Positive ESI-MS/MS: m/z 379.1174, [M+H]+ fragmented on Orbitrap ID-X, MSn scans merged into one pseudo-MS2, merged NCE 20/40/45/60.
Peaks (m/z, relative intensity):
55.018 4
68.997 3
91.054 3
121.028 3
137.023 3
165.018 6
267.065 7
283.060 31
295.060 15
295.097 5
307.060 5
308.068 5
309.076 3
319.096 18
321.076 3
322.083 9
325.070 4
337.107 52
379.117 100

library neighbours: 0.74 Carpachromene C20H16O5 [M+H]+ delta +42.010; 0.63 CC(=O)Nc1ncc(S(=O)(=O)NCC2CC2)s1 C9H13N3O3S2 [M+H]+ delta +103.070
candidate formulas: C22H18O6 (-0.6 ppm), C15H18N6O4S (-2.4 ppm), C11H21ClF2N4O6 (-4.4 ppm); 70 CHNOPSFCl formulas within 5 ppm
formula: C22H18O6
class: Phenylpropanoids and polyketides / Isoflavonoids
smiles: CC(=O)Oc1ccc(-c2coc3cc4c(c(O)c3c2=O)C=CC(C)(C)O4)cc1
name: Alpinumisoflavone acetate
